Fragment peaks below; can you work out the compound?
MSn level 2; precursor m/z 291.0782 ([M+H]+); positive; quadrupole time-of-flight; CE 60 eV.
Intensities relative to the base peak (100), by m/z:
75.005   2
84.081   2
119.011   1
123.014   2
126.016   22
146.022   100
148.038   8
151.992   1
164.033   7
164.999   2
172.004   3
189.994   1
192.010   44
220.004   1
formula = C12H13F3N2OS
groups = amide; thioether; pyridine; pyrrolidine; trifluoromethyl
smiles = O=C(CSc1ccc(C(F)(F)F)cn1)N1CCCC1
name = 1-(pyrrolidin-1-yl)-2-{[5-(trifluoromethyl)pyridin-2-yl]sulfanyl}ethan-1-one
